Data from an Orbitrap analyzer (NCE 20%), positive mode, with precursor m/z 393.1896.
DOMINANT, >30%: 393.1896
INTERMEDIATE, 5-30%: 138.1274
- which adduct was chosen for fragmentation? [M+H]+
- Neutral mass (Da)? 392.1824
- Formulas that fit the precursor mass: C20H23F3N4O (-0.2 ppm), C15H29N4O6P (-0.4 ppm), C22H29FO3S (+0.5 ppm), C22H27ClF2N2 (-1.9 ppm); 47 CHNOPSFCl formulas within 5 ppm
- What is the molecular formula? C20H23F3N4O
- Main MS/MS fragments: 138.1274 C9H16N+
- Elucidated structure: O=C(NCC1CCN(C2CC2)CC1)c1cnn(-c2ccccc2)c1C(F)(F)F
- Putative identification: N-[(1-cyclopropylpiperidin-4-yl)methyl]-1-phenyl-5-(trifluoromethyl)-1H-pyrazole-4-carboxamide
